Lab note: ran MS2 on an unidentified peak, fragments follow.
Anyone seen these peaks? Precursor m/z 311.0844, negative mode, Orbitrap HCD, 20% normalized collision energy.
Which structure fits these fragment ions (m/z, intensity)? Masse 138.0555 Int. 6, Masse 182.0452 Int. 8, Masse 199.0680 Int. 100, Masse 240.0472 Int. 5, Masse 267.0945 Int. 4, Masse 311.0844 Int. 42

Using [M-H]-, the arithmetic 311.0844 + 1.0073 gives 312.0917 Da for M.
5 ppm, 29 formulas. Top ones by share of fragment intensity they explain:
C9H15ClF2N6O2 +1.2 ppm, 100%
C14H14F2N2O4 -1.6 ppm, 100%
C8H15F2N6O3P +1.7 ppm, 100%
Coverage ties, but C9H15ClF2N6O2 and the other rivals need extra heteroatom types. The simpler C14H14F2N2O4 is right (-1.6 ppm; RDBE 8).
Candidate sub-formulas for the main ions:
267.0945 C13H13F2N2O2-, loss of carbon dioxide (CO2)
199.0680 C12H8FN2-, loss of C2H5FO4
182.0452 C8H8NO4-, loss of C6H5F2N
138.0555 C7H8NO2-, loss of C7H5F2NO2
Portions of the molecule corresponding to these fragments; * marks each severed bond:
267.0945 *C1CC1C(=O)N(C)CC(=O)Nc1cc(F)cc(F)c1
182.0452 *C(=O)CN(C)C(=O)C1CC1C(=O)O
Annotation: c1c(F)cc(F)cc1NC(=O)CN(C)C(=O)C1CC1C(=O)O, C14H14F2N2O4
